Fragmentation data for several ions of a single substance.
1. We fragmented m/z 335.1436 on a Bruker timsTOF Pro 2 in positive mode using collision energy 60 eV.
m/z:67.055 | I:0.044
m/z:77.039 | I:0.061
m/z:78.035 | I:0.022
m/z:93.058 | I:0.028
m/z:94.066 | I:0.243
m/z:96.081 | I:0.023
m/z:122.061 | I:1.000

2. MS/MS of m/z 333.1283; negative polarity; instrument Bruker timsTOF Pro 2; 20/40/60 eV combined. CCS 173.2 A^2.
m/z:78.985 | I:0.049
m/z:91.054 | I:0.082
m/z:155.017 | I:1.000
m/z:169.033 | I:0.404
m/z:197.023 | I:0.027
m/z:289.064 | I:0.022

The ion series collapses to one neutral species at 334.1363 from 335.1436 as [M+H]+; 334.1356 from 333.1283 as [M-H]-.
formula: C17H22N2O3S
fragments: from the [M-H]- precursor, 169.033 C8H9O2S-, 155.017 C7H7O2S-, 91.054 C7H7-, 78.985 CH3O2S-
smiles: Cc1ccc(S(=O)(=O)CC(C)NC(=O)c2ccc(C)n2C)cc1
